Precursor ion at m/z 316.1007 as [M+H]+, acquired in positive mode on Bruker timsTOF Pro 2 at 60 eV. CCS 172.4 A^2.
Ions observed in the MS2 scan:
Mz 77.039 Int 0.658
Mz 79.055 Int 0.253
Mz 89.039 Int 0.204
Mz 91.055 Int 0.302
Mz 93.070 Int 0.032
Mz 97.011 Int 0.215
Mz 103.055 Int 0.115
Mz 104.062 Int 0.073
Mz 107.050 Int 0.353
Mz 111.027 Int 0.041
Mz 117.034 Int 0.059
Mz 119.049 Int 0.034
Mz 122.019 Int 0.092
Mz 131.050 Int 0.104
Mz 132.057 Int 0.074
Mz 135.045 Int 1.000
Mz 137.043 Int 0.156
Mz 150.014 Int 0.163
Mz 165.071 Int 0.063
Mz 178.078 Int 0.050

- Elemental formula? C17H17NO3S
- Proposed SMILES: s1ccc(C)c1C1CC1C(=O)NCc1cccc(C(=O)O)c1
